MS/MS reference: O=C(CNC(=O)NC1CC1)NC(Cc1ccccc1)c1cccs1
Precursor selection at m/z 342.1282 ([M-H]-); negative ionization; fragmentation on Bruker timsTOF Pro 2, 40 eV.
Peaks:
mz,intensity,formula
91.056,27,C7H7-
168.037,100,C7H8N2OS-
175.088,43,C10H11N2O-
201.062,2,C12H11NS-
259.091,17,C14H15N2OS-
